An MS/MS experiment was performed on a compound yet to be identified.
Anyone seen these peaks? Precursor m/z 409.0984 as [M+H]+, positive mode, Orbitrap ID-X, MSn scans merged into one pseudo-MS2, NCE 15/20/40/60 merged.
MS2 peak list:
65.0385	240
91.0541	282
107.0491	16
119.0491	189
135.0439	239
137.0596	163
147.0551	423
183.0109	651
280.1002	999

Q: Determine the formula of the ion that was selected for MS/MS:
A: C19H22ClN2O4S+
Q: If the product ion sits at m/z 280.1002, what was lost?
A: C5H4ClNO
Q: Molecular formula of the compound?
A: C19H21ClN2O4S
Q: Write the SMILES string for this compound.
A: O=S(=O)(c1ccc2c(c1)CCO2)N1CCC(COc2ccncc2Cl)CC1
Q: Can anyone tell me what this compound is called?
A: 3-chloro-4-{[1-(2,3-dihydro-1-benzofuran-5-sulfonyl)piperidin-4-yl]methoxy}pyridine
